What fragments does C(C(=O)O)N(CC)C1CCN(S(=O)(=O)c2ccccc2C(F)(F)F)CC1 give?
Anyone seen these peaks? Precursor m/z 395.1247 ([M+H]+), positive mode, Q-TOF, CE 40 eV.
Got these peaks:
+++, over 30%	145.027 [C7H4F3+] / 208.988 [C7H4F3O2S+] / 218.009
++, 5 to 30%	165.996 / 220.006 / 238.015 [C8H7F3NO2S+] / 292.062 [C12H13F3NO2S+]
+, up to 5%	82.065 [C5H8N+] / 83.073 [C5H9N+] / 104.071 [C4H10NO2+] / 135.048 / 272.056 [C12H12F2NO2S+]
